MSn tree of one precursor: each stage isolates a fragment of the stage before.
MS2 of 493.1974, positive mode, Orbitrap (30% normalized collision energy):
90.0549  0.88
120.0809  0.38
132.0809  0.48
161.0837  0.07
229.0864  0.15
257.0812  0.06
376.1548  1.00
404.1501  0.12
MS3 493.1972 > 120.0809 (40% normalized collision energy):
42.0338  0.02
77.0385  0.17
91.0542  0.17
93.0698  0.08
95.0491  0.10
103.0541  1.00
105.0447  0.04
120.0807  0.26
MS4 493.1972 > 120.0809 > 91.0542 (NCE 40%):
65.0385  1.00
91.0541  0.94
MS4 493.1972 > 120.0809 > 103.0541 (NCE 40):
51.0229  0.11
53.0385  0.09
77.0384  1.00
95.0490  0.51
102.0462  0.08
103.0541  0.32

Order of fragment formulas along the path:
C27H29N2O7+ -(C19H19NO7)-> C8H10N+ -(CH3N)-> C7H7+
C27H29N2O7+ -(C19H19NO7)-> C8H10N+ -(H3N)-> C8H7+
{"adduct": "[M+H]+", "formula": "C27H28N2O7", "smiles": "Cc1c(OCC(=O)NC(Cc2ccccc2)C(=O)NCCC(=O)O)ccc2c3c(c(=O)oc12)CCC3", "name": "EiM07-17364"}
